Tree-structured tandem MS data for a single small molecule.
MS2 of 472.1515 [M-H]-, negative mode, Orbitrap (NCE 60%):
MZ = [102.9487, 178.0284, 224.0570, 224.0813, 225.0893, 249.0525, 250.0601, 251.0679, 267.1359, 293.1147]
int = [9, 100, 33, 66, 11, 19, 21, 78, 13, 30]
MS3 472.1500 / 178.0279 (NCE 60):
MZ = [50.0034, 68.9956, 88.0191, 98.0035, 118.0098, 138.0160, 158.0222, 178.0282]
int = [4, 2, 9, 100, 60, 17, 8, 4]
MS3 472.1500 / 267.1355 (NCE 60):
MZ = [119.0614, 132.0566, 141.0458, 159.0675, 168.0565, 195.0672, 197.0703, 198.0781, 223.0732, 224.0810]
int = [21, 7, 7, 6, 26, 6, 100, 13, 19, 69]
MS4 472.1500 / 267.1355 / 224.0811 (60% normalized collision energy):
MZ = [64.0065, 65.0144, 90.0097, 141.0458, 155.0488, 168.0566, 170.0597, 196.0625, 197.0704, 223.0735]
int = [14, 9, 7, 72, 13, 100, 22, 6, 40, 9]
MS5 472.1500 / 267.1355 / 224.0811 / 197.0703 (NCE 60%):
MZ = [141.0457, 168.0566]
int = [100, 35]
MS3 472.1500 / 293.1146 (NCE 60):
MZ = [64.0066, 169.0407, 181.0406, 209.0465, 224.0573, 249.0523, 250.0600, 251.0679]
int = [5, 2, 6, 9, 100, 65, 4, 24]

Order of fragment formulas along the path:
C22H18F4N7O-, minus C8H3F4NO gives C14H15N6-, minus C3H7 gives C11H8N6-, minus CHN gives C10H7N5-
1. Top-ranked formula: C22H19F4N7O
2. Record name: AD80
3. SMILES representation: CC(C)n1nc(-c2ccc(NC(=O)Nc3cc(C(F)(F)F)ccc3F)cc2)c2c(N)ncnc21
